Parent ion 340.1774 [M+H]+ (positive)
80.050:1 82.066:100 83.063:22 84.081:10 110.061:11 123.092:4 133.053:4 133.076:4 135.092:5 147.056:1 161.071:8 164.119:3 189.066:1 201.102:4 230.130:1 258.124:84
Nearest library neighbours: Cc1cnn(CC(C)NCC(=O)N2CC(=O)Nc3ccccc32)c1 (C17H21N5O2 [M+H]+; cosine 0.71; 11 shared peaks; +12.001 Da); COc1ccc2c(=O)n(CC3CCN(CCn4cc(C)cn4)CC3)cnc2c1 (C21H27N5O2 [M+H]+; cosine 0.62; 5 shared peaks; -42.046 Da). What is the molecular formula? C18H21N5O2. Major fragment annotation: 258.124 C14H16N3O2+, 161.071 C9H9N2O+, 135.092 C8H11N2+, 133.076 C8H9N2+, 123.092 C7H11N2+, 110.061 C6H8NO+, 84.081 C5H10N+, 82.066 C5H8N+. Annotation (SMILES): Cn1ccnc1C1CCCN1CC(=O)N1CC(=O)Nc2ccccc21. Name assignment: 4-{2-[2-(1-methyl-1H-imidazol-2-yl)pyrrolidin-1-yl]acetyl}-1,2,3,4-tetrahydroquinoxalin-2-one. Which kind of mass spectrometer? Bruker timsTOF Pro 2. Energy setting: 40 eV. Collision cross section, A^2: 180.3.
